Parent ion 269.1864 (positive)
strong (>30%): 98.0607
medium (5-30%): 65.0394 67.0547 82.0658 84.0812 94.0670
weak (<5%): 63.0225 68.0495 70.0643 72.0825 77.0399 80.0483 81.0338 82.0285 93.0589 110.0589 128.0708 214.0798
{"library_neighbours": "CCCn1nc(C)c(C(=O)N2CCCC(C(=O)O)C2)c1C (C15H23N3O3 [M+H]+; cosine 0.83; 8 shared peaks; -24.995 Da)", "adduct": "[M+H]+", "candidate_formulas": "C7H24N8OS (-1.0 ppm), C14H24N2O3 (+1.6 ppm), C8H25N6O2P (+5.5 ppm), C7H21FN8O2 (+7.4 ppm), C14H24F4 (-8.5 ppm); 10 CHNOPSFCl formulas within 10 ppm", "formula": "C14H24N2O3", "fragments": "110.0589 C6H8NO+, 98.0607 C5H8NO+, 94.0670 C6H8N+, 84.0812 C5H10N+, 82.0658 C5H8N+, 70.0643 C4H8N+, 67.0547 C5H7+, 65.0394 C5H5+", "rdbe": "4", "smiles": "C1CCCN1C(=O)N1CCC(C(=O)OC(C)C)CC1", "instrument": "Bruker timsTOF Pro 2", "collision_energy": "60 eV", "ccs": "161.9"}
